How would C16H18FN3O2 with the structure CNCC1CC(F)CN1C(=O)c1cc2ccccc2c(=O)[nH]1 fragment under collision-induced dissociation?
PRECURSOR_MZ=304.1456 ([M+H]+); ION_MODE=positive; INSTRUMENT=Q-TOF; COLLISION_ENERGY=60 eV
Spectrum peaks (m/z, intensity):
strong (>30%): 144.0448 89.0385
medium (5-30%): 117.0336 102.0712
weak (<5%): 82.0650 266.1289 185.0709 224.0812 80.0491 116.0494
